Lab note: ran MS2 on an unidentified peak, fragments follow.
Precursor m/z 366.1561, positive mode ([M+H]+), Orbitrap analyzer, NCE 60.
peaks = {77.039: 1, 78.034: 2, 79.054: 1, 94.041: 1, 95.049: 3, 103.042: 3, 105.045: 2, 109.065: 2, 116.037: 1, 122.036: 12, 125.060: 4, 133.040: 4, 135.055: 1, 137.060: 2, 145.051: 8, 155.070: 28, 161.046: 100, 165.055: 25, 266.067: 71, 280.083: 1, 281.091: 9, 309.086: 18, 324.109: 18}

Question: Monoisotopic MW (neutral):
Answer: 365.1488
Question: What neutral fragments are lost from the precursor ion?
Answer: C3H6 (propene) to 324.109
Question: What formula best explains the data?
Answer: C19H19N5O3
Question: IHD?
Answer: 13
Question: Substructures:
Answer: methoxy, benzene ring
Question: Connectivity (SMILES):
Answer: COc1cc(OC)cc(-c2nc(-c3ccc4nnn(C(C)C)c4c3)no2)c1
Question: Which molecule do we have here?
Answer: 6-[5-(3,5-DIMETHOXYPHENYL)-1,2,4-OXADIAZOL-3-YL]-1-(PROPAN-2-YL)-1H-1,2,3-BENZOTRIAZOLE
